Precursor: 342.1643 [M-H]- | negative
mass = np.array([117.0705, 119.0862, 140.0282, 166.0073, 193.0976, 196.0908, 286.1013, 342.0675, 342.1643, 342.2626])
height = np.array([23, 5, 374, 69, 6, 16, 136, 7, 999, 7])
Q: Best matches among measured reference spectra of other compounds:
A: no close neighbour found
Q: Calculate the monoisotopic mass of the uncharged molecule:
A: 343.1718
Q: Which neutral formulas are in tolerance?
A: C19H25N3OS (-0.7 ppm), C11H27ClFN7S (-1.6 ppm), C13H28Cl2FN5 (+2.9 ppm), C15H28ClF2NO3 (-2.9 ppm); 20 CHNOPSFCl formulas within 5 ppm
Q: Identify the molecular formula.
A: C19H25N3OS
Q: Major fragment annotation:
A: 286.1013 C15H16N3OS-; 166.0073 C6H4N3OS-; 140.0282 C5H6N3S-
Q: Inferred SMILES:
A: CCC(C(=O)Nc1c2c(nn1C(C)(C)C)CSC2)c1ccccc1
Q: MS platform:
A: Orbitrap ID-X
Q: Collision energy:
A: merged NCE 20/45/60
